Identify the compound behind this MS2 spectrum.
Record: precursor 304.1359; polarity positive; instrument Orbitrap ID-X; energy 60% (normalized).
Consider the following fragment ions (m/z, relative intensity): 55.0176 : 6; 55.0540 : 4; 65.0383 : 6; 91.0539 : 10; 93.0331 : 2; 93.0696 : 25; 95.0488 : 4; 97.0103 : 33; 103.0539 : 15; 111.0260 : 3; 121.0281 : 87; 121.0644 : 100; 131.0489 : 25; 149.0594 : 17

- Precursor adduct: [M+H]+
- Neutral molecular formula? C17H21NO2S
- Connectivity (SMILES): CCOc1ccccc1C(=O)NCC(C)(C)c1ccsc1
